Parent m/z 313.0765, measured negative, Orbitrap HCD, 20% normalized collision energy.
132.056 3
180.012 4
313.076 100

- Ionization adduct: [M-H]-
- What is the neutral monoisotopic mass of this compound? 314.0837
- Formula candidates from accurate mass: C15H14N4O2S (+0.1 ppm), C16H20Cl2O2 (-0.8 ppm), C10H18O11 (-3.6 ppm); 28 CHNOPSFCl formulas within 5 ppm
- What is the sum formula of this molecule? C15H14N4O2S
- Ion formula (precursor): C15H13N4O2S-
- Lost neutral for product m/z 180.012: C7H7N3
- Assigned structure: O=S(=O)(Nc1cccn2cnnc12)c1ccc2c(c1)CCC2
- Name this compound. N-{[1,2,4]TRIAZOLO[4,3-A]PYRIDIN-8-YL}-2,3-DIHYDRO-1H-INDENE-5-SULFONAMIDE
